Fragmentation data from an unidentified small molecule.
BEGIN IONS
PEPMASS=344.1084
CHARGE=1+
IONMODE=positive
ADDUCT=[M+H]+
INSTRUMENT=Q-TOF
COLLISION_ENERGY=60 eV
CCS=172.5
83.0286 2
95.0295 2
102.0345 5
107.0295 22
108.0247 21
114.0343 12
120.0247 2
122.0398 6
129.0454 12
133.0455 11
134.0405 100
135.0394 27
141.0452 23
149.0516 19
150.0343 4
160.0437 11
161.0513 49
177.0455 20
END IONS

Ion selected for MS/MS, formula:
C14H19FN3O4S+
Give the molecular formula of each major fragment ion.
161.0513 C9H6FN2+, 141.0452 C9H5N2+
The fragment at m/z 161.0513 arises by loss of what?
C5H13NO4S
Write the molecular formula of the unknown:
C14H18FN3O4S
From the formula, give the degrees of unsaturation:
7
functional_groups:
alcohol, methoxy, sulfonamide, benzene ring, pyrazole, aryl fluoride
Inferred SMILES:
COCC(O)CN(C)S(=O)(=O)c1ccc(-n2cccn2)c(F)c1
